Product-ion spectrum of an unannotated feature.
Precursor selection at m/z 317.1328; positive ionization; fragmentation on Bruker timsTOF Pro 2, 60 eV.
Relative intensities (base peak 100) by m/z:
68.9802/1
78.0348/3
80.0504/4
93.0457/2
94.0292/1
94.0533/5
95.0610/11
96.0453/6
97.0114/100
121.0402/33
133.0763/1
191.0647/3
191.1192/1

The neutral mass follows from [M+H]+ as 317.1328 - 1.0073 = 316.1255 Da.
Formula: C17H20N2O2S, +3.1 ppm, RDBE 9 (one of 52 candidates at 10 ppm).
Assign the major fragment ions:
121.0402 C6H5N2O+, loss of C11H16OS
97.0114 C5H5S+, loss of C12H16N2O2
95.0610 C5H7N2+, loss of C12H14O2S
94.0533 C5H6N2+, loss of C12H15O2S
80.0504 C5H6N+, loss of C12H15NO2S
Pretty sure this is CC1CC(C)C(C(=O)N(Cc2ccsc2)c2cccnc2)O1 - formula checks out as C17H20N2O2S.
Note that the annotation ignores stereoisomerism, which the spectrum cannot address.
